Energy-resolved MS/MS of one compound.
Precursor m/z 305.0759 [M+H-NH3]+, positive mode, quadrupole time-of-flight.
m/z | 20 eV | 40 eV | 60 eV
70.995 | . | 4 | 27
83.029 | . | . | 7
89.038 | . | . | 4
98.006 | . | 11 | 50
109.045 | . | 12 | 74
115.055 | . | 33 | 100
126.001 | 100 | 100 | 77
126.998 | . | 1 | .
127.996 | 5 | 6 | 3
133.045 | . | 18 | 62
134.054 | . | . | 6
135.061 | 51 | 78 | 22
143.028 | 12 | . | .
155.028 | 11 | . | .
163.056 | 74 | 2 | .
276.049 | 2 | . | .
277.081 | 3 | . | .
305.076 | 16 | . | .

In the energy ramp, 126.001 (C5H4NOS+) starts as the base peak and 115.055 (C9H7+) ends as it.
1. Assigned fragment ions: 163.056 C10H8FO+, 143.028 C5H7N2OS+, 135.061 C9H8F+, 133.045 C9H6F+, 126.001 C5H4NOS+, 115.055 C9H7+, 109.045 C7H6F+, 98.006 C4H4NS+
2. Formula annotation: C15H16FN3O2S
3. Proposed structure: Cc1ncsc1C(=O)NCC(Cc1ccc(F)cc1)C(N)=O
